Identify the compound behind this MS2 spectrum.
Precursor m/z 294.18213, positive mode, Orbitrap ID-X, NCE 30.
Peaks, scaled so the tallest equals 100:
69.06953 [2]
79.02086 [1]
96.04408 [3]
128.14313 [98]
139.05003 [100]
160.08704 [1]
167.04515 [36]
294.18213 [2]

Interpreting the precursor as [M+H]+ gives M = 294.18213 - 1.0073, i.e. 293.1749 Da.
Candidate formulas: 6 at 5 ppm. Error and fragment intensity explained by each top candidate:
C8H23N9OS +0.8 ppm, 58%
C12H24FN3O4 -0.8 ppm, 41%
C13H28NO4P -2.5 ppm, 41%
C15H23N3O3 +3.1 ppm, 99%
C13H25F2N3S +3.8 ppm, 56%
Unlike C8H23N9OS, C15H23N3O3 can explain m/z 139.05003, namely as C6H7N2O2+.
Of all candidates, C15H23N3O3 explains the product ions best (+3.1 ppm, RDBE 6).
My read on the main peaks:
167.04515 C7H7N2O3+, loss of C8H17N
139.05003 C6H7N2O2+, loss of C9H17NO
128.14313 C8H18N+, loss of C7H6N2O3
Hence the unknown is Cc1[nH]c(=O)[nH]c(=O)c1CC(=O)N1CC(C)CCCC1C, corresponding to C15H23N3O3.
